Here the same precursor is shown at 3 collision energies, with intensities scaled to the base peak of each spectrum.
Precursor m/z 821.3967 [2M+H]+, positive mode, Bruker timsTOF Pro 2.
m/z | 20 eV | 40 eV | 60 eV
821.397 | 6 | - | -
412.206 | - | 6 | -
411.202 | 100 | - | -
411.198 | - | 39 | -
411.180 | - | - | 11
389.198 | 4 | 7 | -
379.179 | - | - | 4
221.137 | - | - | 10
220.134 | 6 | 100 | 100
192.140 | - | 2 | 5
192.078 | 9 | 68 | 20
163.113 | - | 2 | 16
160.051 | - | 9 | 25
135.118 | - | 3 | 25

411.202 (C22H27N4O4+) rules the low-energy spectrum, and 220.134 (C13H18NO2+) rules the high-energy one.
1. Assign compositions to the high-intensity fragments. 411.202 C22H27N4O4+, 220.134 C13H18NO2+, 192.078 C9H10N3O2+, 163.113 C11H15O+, 160.051 C8H6N3O+, 135.118 C10H15+
2. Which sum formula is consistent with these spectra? C22H26N4O4
3. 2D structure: COC(=O)c1n[nH]c2ccc(NC(=O)CNC(=O)C34CC5CC(CC(C5)C3)C4)cc12
